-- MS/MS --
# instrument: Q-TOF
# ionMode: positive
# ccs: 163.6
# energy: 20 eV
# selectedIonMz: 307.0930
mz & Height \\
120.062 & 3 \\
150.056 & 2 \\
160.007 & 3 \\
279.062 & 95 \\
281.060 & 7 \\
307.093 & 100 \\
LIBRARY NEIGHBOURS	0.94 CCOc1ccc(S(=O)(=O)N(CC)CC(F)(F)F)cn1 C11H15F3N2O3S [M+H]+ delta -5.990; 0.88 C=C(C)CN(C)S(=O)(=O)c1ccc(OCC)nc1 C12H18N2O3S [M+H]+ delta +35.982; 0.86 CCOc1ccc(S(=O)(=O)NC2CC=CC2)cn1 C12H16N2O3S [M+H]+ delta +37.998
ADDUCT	[M+H]+
FORMULA	C12H16F2N2O3S
PRECURSOR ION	C12H17F2N2O3S+
FRAGMENTS	279.062 C10H13F2N2O3S+; 120.062 C5H8F2N+
GROUPS	sulfonamide, pyridine
SMILES	CCOc1ccc(S(=O)(=O)N(CC(F)F)C2CC2)cn1
